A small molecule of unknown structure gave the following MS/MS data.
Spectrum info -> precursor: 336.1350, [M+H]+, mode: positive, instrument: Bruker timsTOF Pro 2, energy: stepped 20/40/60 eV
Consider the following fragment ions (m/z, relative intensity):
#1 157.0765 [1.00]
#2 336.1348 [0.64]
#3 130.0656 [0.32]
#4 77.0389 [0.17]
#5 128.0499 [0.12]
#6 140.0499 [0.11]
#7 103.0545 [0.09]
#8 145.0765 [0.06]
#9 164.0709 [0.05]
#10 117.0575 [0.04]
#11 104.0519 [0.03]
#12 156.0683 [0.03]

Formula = C19H17N3O3
Smiles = C(C(=O)Nc1ccc(C(=O)OC)cc1)n1cc(-c2ccccc2)cn1
